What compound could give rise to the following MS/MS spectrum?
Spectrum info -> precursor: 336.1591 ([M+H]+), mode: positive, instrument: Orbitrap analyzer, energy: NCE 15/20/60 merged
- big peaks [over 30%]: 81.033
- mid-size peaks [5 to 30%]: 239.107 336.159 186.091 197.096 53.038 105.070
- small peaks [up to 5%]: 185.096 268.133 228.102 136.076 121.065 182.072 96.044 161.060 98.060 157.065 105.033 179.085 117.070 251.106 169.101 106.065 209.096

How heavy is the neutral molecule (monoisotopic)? 335.1521
Determine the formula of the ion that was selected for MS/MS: C21H22NO3+
What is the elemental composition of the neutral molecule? C21H21NO3
Double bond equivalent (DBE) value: 12
2D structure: Cc1ccc(O)c(C(CC(=O)NCc2ccco2)c2ccccc2)c1
What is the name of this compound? N-(furan-2-ylmethyl)-3-(2-hydroxy-5-methylphenyl)-3-phenylpropanamide
